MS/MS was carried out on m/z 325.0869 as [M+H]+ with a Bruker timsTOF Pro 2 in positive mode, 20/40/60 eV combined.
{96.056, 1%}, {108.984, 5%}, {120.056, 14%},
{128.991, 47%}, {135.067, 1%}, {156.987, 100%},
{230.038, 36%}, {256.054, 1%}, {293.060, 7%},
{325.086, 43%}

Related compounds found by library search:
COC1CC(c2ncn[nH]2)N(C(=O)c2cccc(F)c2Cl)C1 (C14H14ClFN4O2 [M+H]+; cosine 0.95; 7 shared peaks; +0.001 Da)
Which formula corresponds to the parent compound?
C14H14ClFN4O2
Assign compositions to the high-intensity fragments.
293.060 C13H11ClFN4O+; 230.038 C10H10ClFNO2+; 156.987 C7H3ClFO+; 128.991 C6H3ClF+; 108.984 C6H2Cl+
What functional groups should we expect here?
amide; methoxy; benzene ring; pyrrolidine; aryl fluoride; aryl chloride
Inferred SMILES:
COC1CC(c2ncn[nH]2)N(C(=O)c2cc(F)cc(Cl)c2)C1
